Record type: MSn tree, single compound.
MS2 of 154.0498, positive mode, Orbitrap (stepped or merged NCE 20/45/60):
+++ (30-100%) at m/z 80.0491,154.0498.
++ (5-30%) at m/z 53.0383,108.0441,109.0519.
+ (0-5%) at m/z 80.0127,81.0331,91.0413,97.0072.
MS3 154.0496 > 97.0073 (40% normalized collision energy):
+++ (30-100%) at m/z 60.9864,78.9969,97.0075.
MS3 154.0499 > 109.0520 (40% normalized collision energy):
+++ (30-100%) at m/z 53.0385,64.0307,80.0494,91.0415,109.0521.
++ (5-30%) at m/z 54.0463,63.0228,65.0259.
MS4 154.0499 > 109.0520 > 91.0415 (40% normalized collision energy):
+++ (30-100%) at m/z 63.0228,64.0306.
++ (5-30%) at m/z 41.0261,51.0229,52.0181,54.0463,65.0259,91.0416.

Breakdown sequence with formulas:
C7H8NO3+ -(CHO2)-> C6H7NO+ -(H2O)-> C6H5N+
Question: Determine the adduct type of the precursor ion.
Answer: [M+H]+
Question: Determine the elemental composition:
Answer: C7H7NO3
Question: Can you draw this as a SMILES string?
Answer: O=C(O)Cc1ccc(=O)[nH]c1
